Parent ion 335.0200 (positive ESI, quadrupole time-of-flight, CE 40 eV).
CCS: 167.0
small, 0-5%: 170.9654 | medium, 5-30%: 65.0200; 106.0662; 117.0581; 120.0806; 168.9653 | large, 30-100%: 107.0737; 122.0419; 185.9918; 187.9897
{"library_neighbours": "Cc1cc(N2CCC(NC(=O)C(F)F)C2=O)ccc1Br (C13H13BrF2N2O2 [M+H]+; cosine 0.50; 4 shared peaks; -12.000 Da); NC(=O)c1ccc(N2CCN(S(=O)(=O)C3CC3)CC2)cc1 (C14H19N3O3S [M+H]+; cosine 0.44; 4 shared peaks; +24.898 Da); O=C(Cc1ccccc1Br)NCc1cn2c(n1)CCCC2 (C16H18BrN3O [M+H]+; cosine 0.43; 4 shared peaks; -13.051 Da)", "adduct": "[M+H]+", "formula": "C12H13BrF2N2O2", "fragments": "185.9918 C7H9BrN+; 122.0419 C4H6F2NO+; 120.0806 C8H10N+; 106.0662 C4H9FNO+; 65.0200 C2H3F2+", "smiles": "Cc1cc(Br)ccc1NC(=O)CNC(=O)C(C)(F)F", "name": "N-{[(4-bromo-2-methylphenyl)carbamoyl]methyl}-2,2-difluoropropanamide"}
